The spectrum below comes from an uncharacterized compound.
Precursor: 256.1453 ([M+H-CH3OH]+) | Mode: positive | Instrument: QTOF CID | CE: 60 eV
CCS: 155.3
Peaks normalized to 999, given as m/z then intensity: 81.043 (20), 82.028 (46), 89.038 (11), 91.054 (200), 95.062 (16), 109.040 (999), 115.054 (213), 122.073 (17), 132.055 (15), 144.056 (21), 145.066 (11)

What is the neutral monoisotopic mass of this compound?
287.1634
Calculated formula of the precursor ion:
C15H18N3O+
What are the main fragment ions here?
115.054 C9H7+, 109.040 C5H5N2O+, 91.054 C7H7+
m/z 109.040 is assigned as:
C5H5N2O+
Any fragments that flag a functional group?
91.054 = benzyl/tropylium
Formula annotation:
C16H21N3O2
Please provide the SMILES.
COCC(Cc1ccccc1)N(C)C(=O)c1cnn(C)c1
Record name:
N-(1-methoxy-3-phenylpropan-2-yl)-N,1-dimethyl-1H-pyrazole-4-carboxamide
